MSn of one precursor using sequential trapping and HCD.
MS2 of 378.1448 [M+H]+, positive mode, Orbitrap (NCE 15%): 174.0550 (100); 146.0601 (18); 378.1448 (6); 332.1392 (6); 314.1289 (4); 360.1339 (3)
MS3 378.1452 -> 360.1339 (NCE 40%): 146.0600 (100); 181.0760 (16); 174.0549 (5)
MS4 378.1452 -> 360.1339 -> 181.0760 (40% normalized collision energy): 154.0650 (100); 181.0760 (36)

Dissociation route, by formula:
C21H20N3O4+ -(H2O)-> C21H18N3O3+ -(C9H9NO3)-> C12H9N2+
1. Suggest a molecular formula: C21H19N3O4
2. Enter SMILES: O=C(CN1Cc2ccccc2C1=O)NC(Cc1c[nH]c2ccccc12)C(=O)O
